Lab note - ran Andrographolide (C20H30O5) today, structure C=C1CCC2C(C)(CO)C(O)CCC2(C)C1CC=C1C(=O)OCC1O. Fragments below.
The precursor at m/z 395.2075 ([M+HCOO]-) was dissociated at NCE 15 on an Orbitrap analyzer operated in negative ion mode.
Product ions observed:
-----
44.9978 Th, 100 CHO2-
331.1901 Th, 75 C20H27O4-
287.2006 Th, 28 C19H27O2-
349.2006 Th, 14 C20H29O5-
395.2062 Th, 13
226.0101 Th, 4
-----
